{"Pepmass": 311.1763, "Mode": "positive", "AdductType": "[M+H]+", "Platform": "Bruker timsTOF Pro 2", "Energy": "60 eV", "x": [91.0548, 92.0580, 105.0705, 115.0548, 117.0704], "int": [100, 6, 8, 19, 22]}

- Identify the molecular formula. C19H22N2O2
- Structural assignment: O=C(NC(CO)Cc1ccccc1)NC1Cc2ccccc2C1
